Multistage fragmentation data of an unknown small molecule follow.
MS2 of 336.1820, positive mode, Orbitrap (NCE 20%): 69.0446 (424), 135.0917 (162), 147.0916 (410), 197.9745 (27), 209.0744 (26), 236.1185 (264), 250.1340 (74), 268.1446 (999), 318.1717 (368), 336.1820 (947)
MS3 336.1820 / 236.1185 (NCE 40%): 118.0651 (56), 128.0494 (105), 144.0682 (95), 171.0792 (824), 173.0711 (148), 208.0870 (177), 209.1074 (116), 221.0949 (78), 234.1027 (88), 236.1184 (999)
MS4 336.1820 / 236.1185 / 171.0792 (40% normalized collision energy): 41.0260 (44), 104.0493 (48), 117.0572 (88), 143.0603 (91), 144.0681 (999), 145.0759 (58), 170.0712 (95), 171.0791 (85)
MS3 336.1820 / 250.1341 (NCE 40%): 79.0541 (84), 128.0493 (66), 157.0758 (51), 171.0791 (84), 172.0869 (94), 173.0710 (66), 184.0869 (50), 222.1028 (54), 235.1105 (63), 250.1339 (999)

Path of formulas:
C19H22N5O+, minus C4H8N2O gives C15H14N3+, minus C5H5 gives C10H9N3+
C19H22N5O+, minus C3H6N2O gives C16H16N3+
PRECURSOR_TYPE: [M+H]+
So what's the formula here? C19H21N5O
Structure, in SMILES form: OC(c1ncc[nH]1)C1CCN(c2cnc(-c3ccccc3)cn2)CC1
